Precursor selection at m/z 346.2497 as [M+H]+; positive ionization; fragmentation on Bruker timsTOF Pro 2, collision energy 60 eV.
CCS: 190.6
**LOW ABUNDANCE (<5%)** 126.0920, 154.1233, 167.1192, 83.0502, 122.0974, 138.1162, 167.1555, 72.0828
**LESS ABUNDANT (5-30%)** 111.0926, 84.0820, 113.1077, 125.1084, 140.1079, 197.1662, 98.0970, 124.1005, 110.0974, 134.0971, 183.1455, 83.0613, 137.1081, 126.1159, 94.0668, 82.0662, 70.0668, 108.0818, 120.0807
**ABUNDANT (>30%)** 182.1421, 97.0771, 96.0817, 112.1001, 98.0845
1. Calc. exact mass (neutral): 345.2416
2. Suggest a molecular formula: C20H31N3O2
3. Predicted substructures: amide; tertiary amine; benzene ring; piperazine
4. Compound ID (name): N-(3-ethylphenyl)-2-[(2R)-2-methyl-4-(oxan-4-yl)piperazin-1-yl]acetamide
5. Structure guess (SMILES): CCc1cccc(NC(=O)CN2CCN(C3CCOCC3)CC2C)c1
